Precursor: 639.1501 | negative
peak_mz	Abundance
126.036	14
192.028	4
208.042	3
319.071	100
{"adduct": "[2M-H]-", "formula": "C13H12F4N2O3", "precursor_ion": "C26H23F8N4O6-", "fragments": "319.071 C13H11F4N2O3-; 192.028 C7H5F3NO2-; 126.036 C6H5FNO-", "smiles": "O=C(Nc1cc(F)ccc1O)C1CC(=O)N(CC(F)(F)F)C1", "instrument": "Bruker timsTOF Pro 2", "collision_energy": "stepped 20/40/60 eV", "ccs": "229.8"}
